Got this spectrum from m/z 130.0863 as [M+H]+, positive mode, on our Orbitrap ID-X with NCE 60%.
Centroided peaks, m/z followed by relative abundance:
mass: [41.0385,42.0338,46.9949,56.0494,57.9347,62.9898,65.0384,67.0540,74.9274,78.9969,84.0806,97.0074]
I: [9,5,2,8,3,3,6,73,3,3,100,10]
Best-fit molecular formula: C6H11NO2. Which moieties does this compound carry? carboxylic acid; primary amine. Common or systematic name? cycloleucine. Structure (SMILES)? NC1(C(=O)O)CCCC1.
